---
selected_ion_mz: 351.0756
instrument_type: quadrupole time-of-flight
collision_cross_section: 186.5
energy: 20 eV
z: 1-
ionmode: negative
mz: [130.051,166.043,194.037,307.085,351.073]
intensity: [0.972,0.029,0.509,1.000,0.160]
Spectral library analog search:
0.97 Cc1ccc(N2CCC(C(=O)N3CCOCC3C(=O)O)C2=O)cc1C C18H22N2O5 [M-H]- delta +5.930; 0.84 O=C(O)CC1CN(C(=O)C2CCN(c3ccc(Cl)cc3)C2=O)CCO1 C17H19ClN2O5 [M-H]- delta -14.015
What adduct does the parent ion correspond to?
[M-H]-
Calc. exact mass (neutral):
352.0826
Possible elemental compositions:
C16H17ClN2O5 (+0.8 ppm), C12H21ClF3O4P (+3.0 ppm), C13H22FN2O2PS2 (-4.4 ppm); 123 CHNOPSFCl formulas within 10 ppm
From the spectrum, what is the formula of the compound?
C16H17ClN2O5
Annotation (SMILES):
O=C(O)C1COCCN1C(=O)C1CCN(c2ccc(Cl)cc2)C1=O
Which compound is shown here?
4-[1-(4-chlorophenyl)-2-oxopyrrolidine-3-carbonyl]morpholine-3-carboxylic acid
